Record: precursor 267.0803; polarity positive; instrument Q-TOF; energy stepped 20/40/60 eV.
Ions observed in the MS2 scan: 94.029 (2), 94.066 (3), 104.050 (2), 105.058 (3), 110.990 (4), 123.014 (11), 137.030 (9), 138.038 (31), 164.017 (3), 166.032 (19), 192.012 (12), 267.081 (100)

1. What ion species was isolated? [M+H]+
2. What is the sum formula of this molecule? C12H14N2O3S
3. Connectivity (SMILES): Cc1sc(-c2ccco2)nc1C(=O)NCCCO
